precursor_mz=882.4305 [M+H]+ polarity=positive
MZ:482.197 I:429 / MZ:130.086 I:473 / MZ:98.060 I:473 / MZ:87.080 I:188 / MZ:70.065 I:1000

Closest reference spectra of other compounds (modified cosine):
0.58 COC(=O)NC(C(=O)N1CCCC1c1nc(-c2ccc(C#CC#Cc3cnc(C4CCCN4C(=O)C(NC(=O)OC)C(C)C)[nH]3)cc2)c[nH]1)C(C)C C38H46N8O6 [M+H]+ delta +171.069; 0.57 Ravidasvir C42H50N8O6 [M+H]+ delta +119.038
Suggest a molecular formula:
C49H55N9O7
Formula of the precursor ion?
C49H56N9O7+
In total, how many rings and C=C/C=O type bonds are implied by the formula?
27
Which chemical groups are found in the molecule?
amide; methoxy; carbamate; benzene ring; indole; pyrrolidine; imidazole
Structure, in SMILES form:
c1nc(C2CCCN2C(=O)C(NC(=O)OC)C(C)C)[nH]c1-c1ccc2c(c1)OC(c1ccccc1)n1c-2cc2cc(-c3cnc(C4CCCN4C(=O)C(NC(=O)OC)C(C)C)[nH]3)ccc21
Substance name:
Elbasvir
MS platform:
Orbitrap ID-X
Which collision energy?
60% (normalized)
